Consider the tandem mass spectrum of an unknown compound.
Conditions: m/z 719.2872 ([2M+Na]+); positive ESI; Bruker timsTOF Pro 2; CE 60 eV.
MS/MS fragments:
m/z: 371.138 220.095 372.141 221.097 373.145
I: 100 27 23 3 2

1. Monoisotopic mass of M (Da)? 348.1485
2. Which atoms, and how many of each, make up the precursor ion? C36H42F2N4NaO8+
3. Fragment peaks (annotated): 371.138 C18H21FN2NaO4+
4. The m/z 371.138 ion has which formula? C18H21FN2NaO4+
5. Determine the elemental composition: C18H21FN2O4
6. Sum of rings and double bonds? 9
7. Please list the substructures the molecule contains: methoxy, urea, benzene ring, morpholine, furan, aryl fluoride
8. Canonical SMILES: COCc1ccc(C2COCCN2C(=O)Nc2cccc(C)c2F)o1
